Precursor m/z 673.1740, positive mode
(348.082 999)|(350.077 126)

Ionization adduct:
[2M+Na]+
Which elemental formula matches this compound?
C14H19N3O2S2
Instrument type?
Bruker timsTOF Pro 2
Energy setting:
20 eV
Collision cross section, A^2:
245.9
